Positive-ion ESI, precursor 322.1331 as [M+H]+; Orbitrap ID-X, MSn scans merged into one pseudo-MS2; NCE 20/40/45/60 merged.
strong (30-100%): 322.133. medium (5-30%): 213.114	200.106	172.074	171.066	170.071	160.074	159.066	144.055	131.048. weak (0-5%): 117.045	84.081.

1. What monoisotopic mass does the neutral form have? 321.1259
2. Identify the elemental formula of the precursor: C14H20N5O2S+
3. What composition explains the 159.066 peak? C8H7N4+
4. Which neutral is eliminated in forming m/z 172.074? C5H12NO2S
5. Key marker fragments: 84.081 = tetrahydropyridinium (piperidine type)
6. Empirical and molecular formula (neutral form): C14H19N5O2S
7. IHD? 8
8. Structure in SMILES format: CN(C1CCCN(c2ncnc3cnccc23)C1)S(C)(=O)=O
